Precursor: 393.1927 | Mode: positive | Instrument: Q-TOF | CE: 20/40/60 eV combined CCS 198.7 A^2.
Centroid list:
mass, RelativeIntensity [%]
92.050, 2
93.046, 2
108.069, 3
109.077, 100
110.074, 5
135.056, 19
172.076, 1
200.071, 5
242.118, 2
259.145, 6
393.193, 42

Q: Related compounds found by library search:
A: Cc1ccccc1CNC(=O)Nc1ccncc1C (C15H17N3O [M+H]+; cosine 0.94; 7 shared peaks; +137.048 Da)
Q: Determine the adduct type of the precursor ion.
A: [M+H]+
Q: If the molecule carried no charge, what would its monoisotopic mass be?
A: 392.1848
Q: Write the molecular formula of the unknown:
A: C22H24N4O3
Q: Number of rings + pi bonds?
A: 13
Q: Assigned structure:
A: CCCOc1ccc(Oc2ncccc2CNC(=O)Nc2ccncc2C)cc1
Q: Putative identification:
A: 1-(3-methylpyridin-4-yl)-3-{[2-(4-propoxyphenoxy)pyridin-3-yl]methyl}urea
